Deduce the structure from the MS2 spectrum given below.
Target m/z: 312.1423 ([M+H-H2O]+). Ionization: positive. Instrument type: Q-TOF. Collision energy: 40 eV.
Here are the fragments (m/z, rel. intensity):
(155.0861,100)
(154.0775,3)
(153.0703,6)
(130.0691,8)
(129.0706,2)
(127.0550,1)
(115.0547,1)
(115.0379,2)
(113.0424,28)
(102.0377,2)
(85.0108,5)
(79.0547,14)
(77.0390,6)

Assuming [M+H-H2O]+, subtracting the adduct gives 312.1423 + 17.0033 = 329.1456 Da for the neutral.
Within 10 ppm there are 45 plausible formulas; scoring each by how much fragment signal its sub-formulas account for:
C16H24FNO3S -1.5 ppm, 96%
C10H25FN5O2PS +1.6 ppm, 98%
C19H23NO2S +1.9 ppm, 99%
C9H21F2N7O2S +3.2 ppm, 99%
C12H20FN7OS +6.6 ppm, 99%
Tied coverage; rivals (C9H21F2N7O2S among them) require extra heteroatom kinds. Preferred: C19H23NO2S, +1.9 ppm, RDBE 9.
Can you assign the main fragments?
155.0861 C12H11+, loss of C7H11NOS
153.0703 C12H9+, loss of C7H13NOS
130.0691 C6H12NS+, loss of C13H10O
113.0424 C6H9S+, loss of C13H13NO
79.0547 C6H7+, loss of C13H15NOS
Substructures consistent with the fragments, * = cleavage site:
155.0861 *C(C)c1ccc2ccccc2c1
153.0703 *C(C)c1ccc2ccccc2c1
130.0691 *NCC1(*)CCSCC1
113.0424 *CC1(*)CCSCC1
Best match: N-[(4-hydroxythian-4-yl)methyl]-2-(naphthalen-2-yl)propanamide (C19H23NO2S), SMILES CC(C(=O)NCC1(O)CCSCC1)c1ccc2ccccc2c1
Isomers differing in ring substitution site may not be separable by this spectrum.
